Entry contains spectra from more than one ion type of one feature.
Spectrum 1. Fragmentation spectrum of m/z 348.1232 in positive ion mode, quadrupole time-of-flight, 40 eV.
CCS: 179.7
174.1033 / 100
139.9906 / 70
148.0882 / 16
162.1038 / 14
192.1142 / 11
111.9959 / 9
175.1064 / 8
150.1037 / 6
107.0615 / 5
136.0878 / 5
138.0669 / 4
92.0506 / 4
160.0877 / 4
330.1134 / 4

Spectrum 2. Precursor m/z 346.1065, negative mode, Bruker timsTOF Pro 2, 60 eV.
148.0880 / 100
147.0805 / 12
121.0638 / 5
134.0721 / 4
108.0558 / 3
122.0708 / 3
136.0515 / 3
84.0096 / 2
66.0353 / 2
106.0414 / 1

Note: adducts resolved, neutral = 347.1159 from 348.1232 as [M+H]+; 347.1138 from 346.1065 as [M-H]-.
Q: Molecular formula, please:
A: C16H18ClN5O2
Q: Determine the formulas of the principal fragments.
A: from the [M-H]- precursor, 148.0880 C8H10N3-, 134.0721 C7H8N3-, 122.0708 C6H8N3-, 108.0558 C5H6N3-
Q: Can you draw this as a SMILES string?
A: n1[nH]c(C2CCC(CNC(=O)c3ccncc3Cl)O2)nc1C1CC1
